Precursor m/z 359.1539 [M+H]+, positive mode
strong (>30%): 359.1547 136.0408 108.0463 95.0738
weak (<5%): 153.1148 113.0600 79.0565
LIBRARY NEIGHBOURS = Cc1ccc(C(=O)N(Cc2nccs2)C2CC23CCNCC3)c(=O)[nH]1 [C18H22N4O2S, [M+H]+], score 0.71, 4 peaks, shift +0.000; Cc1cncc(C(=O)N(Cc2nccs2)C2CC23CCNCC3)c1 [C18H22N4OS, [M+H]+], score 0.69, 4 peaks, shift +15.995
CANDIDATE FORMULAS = C18H22N4O2S (+0.8 ppm), C13H25F2N2O5P (-0.8 ppm), C23H19FN2O (-4.2 ppm), C11H19FN10OS (+5.1 ppm); 76 CHNOPSFCl formulas within 10 ppm
FORMULA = C18H22N4O2S
FRAGMENTS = 136.0408 C7H6NO2+; 95.0738 C6H9N+
RDBE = 10
SMILES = Cc1cc(=O)[nH]cc1C(=O)N(Cc1nccs1)C1CC12CCNCC2
NAME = N-{6-azaspiro[2.5]octan-1-yl}-4-methyl-6-oxo-N-[(1,3-thiazol-2-yl)methyl]-1,6-dihydropyridine-3-carboxamide
INSTRUMENT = Bruker timsTOF Pro 2
COLLISION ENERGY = stepped 20/40/60 eV
CCS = 249.9
